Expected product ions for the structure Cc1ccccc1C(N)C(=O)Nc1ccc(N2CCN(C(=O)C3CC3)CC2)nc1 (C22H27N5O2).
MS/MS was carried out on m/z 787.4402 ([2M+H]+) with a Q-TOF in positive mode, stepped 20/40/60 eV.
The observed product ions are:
dominant (30-100%): m/z 394.2248 [C22H28N5O2+]
intermediate (5-30%): m/z 309.1711 [C18H21N4O+] / 377.1981 [C22H25N4O2+]
minor (0-5%): m/z 245.1401 [C13H17N4O+] / 349.2016 [C21H25N4O+]
Collision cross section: 278.9
